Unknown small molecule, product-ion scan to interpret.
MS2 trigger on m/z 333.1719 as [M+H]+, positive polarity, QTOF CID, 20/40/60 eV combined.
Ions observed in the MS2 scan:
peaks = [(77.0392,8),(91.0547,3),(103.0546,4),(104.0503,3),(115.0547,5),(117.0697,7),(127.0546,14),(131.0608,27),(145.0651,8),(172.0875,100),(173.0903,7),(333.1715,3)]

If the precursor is [M+H]+, then M = 333.1719 - 1.0073 = 332.1646 Da.
Mass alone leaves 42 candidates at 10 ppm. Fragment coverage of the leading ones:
C17H21FN4O2 -0.7 ppm, 96%
C20H20N4O +2.7 ppm, 96%
C13H17FN10 +7.4 ppm, 92%
C17H24N4OS -7.4 ppm, 96%
Rather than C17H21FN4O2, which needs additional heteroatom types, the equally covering C20H20N4O is selected (+2.7 ppm, RDBE 13).
Top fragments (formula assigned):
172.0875 C10H10N3+, loss of C10H11NO
145.0651 C10H9O+, loss of C10H12N4
127.0546 C10H7+, loss of C10H14N4O
117.0697 C9H9+, loss of C11H12N4O
115.0547 C9H7+, loss of C11H14N4O
103.0546 C8H7+, loss of C12H14N4O
77.0392 C6H5+, loss of C14H16N4O; phenyl
Interpreted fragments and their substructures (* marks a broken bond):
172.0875 *C(c1ccccc1)c1n[nH]c(C)n1
145.0651 *C(=O)C1CC1c1ccccc1
117.0697 *C1CC1c1ccccc1
115.0547 *C1CC1c1ccccc1
The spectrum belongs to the C20H20N4O compound Cc1nc(C(NC(=O)C2CC2c2ccccc2)c2ccccc2)n[nH]1.
